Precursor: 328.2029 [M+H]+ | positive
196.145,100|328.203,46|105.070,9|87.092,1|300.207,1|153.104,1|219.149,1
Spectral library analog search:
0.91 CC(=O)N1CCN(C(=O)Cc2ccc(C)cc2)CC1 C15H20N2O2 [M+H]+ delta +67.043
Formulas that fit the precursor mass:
C11H27ClFN7O (+2.0 ppm), C19H25N3O2 (+2.9 ppm), C16H29N3O2S (-7.4 ppm), C12H22FN9O (+7.6 ppm); 27 CHNOPSFCl formulas within 10 ppm
Give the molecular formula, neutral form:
C19H25N3O2
Structure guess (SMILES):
C1CN(C(=O)Cc2ccc(C)cc2)CCN1C(=O)CC(C)(C)C#N
Instrument:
Bruker timsTOF Pro 2
Which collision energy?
20 eV
CCS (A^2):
178.7
